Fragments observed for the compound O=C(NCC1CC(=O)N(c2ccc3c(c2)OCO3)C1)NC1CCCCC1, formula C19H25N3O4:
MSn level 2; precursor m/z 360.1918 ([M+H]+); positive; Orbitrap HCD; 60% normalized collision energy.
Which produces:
- over 30%: 98.0600 [C5H8NO+]; 137.0471 [C7H7NO2+]
- 5 to 30%: 55.0178 [C3H3O+]; 55.0542 [C4H7+]; 83.0855 [C6H11+]; 138.0549 [C7H8NO2+]; 148.0756 [C9H10NO+]; 150.0549 [C8H8NO2+]; 160.0757 [C10H10NO+]; 188.0706 [C11H10NO2+]; 218.0813 [C12H12NO3+]; 235.1078 [C12H15N2O3+]
